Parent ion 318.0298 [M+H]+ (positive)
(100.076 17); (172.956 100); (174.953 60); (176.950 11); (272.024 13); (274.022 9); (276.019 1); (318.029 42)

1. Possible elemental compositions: C13H13Cl2NO4 (+1.1 ppm), C8H14F2N3O2PS2 (-2.5 ppm), C11H12ClN3O4S (-3.7 ppm), C9H13F2NO5S2 (+6.9 ppm); 74 CHNOPSFCl formulas within 10 ppm
2. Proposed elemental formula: C13H13Cl2NO4
3. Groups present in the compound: carboxylic acid; amide; methoxy; benzene ring; pyrrolidine; aryl chloride
4. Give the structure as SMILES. COC1(C(=O)O)CCN(C(=O)c2cccc(Cl)c2Cl)C1
5. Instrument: Bruker timsTOF Pro 2
6. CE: 20 eV
7. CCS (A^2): 165.5
